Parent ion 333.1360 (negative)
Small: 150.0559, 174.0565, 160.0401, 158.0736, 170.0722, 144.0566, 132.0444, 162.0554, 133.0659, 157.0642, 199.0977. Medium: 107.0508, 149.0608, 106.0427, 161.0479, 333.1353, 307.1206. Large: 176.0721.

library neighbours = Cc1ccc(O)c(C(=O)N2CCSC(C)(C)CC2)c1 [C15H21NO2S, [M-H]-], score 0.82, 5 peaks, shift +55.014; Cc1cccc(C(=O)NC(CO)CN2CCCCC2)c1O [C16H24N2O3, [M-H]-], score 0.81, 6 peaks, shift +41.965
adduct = [M-H]-
formula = C19H18N4O2
smiles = c1c(C(=O)N2CCn3c(nnc3-c3ccccc3)C2)ccc(C)c1O
instrument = Bruker timsTOF Pro 2
collision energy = 40 eV
ccs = 189.4
